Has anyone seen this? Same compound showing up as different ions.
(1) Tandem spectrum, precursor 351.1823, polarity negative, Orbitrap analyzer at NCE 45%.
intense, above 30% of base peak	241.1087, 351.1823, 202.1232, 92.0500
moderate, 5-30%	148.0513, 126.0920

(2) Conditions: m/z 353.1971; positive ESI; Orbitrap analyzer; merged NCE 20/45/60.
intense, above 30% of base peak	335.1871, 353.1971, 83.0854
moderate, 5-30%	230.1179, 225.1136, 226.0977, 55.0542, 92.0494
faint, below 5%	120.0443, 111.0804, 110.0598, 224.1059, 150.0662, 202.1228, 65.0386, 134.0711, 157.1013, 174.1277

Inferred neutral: 352.1896 from 351.1823 as [M-H]-; 352.1898 from 353.1971 as [M+H]+
formula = C20H24N4O2
fragments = from the [M+H]+ precursor, 335.1871 C20H23N4O+; 230.1179 C14H16NO2+; 226.0977 C13H12N3O+; 225.1136 C13H13N4+; 83.0854 C6H11+
smiles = O=C(Nc1cc2n(n1)CCC2)c1cccc(NC(=O)C2CCCCC2)c1
